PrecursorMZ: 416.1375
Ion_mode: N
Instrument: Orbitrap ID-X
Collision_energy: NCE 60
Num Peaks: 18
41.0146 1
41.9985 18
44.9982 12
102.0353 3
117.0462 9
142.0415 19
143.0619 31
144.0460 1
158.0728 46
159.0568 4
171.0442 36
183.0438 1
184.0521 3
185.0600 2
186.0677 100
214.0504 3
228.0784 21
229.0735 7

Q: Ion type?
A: [M-H]-
Q: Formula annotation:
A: C22H19N5O4
Q: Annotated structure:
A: c1(-c2noc(CN3CCc4ccccc4C3=O)n2)cccc(C2(C)NC(=O)NC2=O)c1
